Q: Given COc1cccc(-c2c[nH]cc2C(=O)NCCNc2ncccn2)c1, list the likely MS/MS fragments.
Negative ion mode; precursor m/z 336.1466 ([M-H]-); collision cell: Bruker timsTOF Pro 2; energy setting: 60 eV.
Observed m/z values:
large, over 30%: 129.059	157.053
medium, 5 to 30%: 172.077
small, up to 5%: 137.081	170.063	172.085	182.049
